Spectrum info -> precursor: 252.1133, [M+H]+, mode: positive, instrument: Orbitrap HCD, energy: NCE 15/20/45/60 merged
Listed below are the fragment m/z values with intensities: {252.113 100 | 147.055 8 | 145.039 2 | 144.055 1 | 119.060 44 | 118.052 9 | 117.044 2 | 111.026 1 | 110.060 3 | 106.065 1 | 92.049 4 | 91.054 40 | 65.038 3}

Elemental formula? C15H13N3O
Structure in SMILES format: O=C(NCc1ccccc1)c1c[nH]c2ncccc12
